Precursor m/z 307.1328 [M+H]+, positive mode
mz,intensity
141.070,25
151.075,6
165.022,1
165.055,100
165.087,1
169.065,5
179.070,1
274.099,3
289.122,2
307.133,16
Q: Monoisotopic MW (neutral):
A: 306.1256
Q: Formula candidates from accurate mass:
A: C20H18O3 (-0.2 ppm), C12H19F5O3 (+0.3 ppm), C18H20F2S (+0.5 ppm), C17H19FO4 (-4.0 ppm), C13H15FN6O2 (+4.8 ppm); 22 CHNOPSFCl formulas within 5 ppm
Q: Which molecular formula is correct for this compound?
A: C20H18O3
Q: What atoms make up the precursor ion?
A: C20H19O3+
Q: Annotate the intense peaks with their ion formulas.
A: 165.055 C9H9O3+, 151.075 C9H11O2+, 141.070 C11H9+
Q: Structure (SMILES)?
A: COc1ccc(C(=O)Cc2ccc3ccccc3c2)c(OC)c1
Q: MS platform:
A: Orbitrap ID-X
Q: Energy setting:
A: NCE 20%
